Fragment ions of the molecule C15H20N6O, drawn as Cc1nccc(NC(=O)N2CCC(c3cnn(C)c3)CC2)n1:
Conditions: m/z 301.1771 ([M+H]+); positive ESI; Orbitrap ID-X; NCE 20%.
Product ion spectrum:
minor:
111.0551 [C5H7N2O+], 244.1447
intermediate:
301.1763 [C15H21N6O+], 192.1133 [C10H14N3O+]
dominant:
166.1338 [C9H16N3+], 136.0504 [C6H6N3O+]
